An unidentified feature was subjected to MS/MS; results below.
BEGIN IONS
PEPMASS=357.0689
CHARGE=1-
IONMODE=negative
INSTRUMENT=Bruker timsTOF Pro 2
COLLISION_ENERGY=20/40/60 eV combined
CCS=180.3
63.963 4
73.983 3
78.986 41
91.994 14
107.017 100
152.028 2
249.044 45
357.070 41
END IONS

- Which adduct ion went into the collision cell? [M-H]-
- Molecular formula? C15H19ClN2O4S
- Please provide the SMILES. CC(C(=O)NC1CCCN(c2ccccc2Cl)C1=O)S(C)(=O)=O
- Molecule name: N-[1-(2-chlorophenyl)-2-oxopiperidin-3-yl]-2-methanesulfonylpropanamide
